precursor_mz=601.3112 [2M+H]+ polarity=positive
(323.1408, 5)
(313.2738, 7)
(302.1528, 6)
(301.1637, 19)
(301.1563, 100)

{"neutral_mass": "300.1508", "formula": "C14H24N2O3S", "precursor_ion": "C28H49N4O6S2+", "instrument": "Bruker timsTOF Pro 2", "collision_energy": "20 eV", "ccs": "245.5"}
